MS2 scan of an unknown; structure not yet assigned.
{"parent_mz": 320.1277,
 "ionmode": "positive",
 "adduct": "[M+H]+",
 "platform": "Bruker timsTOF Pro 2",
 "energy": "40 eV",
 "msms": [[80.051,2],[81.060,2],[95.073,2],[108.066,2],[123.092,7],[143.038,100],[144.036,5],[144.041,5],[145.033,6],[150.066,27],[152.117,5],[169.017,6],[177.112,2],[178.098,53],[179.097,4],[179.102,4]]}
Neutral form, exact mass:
319.1200
Precursor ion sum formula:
C15H19ClN5O+
Assign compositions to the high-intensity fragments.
178.098 C9H12N3O+; 169.017 C7H6ClN2O+; 150.066 C7H8N3O+; 143.038 C6H8ClN2+; 123.092 C7H11N2+
Give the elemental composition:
C15H18ClN5O
Structure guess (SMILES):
CCNc1cc(CNC(=O)Nc2ccnc(C)c2Cl)ccn1
